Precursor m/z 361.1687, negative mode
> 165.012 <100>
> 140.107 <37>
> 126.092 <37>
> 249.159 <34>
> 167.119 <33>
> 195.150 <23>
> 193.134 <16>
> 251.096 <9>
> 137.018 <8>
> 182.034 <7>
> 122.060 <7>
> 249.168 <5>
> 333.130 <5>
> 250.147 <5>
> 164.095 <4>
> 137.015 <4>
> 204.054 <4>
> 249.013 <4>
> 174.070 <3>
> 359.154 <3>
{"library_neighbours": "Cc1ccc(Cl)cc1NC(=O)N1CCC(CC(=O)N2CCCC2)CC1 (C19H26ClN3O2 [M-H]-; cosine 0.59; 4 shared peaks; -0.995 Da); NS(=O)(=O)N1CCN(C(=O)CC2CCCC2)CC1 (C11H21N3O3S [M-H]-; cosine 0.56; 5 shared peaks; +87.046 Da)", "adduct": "[M-H]-", "neutral_mass": "362.1761", "formula": "C20H27ClN2O2", "precursor_ion": "C20H26ClN2O2-", "fragments": "249.159 C14H21N2O2-; 167.119 C9H15N2O-; 165.012 C9H6ClO-; 140.107 C8H14NO-; 126.092 C7H12NO-", "name": "3-(2-chlorophenyl)-N-(1-cyclohexanecarbonylpyrrolidin-3-yl)propanamide", "smiles": "O=C(CCc1ccccc1Cl)NC1CCN(C(=O)C2CCCCC2)C1", "instrument": "Bruker timsTOF Pro 2", "collision_energy": "40 eV", "ccs": "194.6"}
